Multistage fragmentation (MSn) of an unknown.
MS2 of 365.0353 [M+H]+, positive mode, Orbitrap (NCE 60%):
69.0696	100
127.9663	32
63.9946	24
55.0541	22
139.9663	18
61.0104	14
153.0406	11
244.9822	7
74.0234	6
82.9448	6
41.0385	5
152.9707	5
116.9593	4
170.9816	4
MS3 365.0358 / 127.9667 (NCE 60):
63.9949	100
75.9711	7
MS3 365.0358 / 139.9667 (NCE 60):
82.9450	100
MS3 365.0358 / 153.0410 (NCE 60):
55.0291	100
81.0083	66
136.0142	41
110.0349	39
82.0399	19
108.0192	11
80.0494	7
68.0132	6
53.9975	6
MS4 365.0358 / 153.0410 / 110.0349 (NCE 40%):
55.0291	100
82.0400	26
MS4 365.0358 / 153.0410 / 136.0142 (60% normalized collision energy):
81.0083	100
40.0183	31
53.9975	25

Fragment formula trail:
C12H21Cl4N2O2+, minus C10H17Cl2NO gives C2H4Cl2NO+
C12H21Cl4N2O2+, minus C9H17Cl2NO gives C3H4Cl2NO+
{"formula": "C12H20Cl4N2O2", "smiles": "O=C(NCCCCCCCCNC(=O)C(Cl)Cl)C(Cl)Cl"}
